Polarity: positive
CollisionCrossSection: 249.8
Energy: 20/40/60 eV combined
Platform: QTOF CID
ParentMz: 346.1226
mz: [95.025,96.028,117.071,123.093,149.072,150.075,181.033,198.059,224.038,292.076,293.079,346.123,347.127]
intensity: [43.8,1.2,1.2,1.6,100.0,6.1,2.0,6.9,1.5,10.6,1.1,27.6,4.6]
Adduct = [M+H]+
Formula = C17H19N3O3S
Smiles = O=C(NCC1CS(=O)(=O)c2ccccc21)c1cnn(C2CCC2)c1
